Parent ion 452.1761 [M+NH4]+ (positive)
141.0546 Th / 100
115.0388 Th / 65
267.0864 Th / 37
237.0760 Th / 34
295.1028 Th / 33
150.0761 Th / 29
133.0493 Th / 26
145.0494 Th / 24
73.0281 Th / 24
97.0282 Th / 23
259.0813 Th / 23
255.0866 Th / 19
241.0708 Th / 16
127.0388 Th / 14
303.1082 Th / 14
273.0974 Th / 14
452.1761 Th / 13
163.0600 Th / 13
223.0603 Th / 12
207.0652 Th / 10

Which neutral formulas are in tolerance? C18H26O12 (-0.3 ppm), C21H16F2N8O (+1.8 ppm), C15H23F5N4O3S (+2.7 ppm); 113 CHNOPSFCl formulas within 5 ppm
State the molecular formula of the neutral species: C18H26O12
Proposed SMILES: c1(O)ccc(OC2OC(COC3OCC(O)C(O)C3O)C(O)C(O)C2O)cc1OC
Which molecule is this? 2-(4-Hydroxy-3-methoxyphenoxy)-6-[(3,4,5-trihydroxyoxan-2-yl)oxymethyl]oxane-3,4,5-triol
Which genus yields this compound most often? Atractylodes
Which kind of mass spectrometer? Orbitrap ID-X
Which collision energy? 15% (normalized)
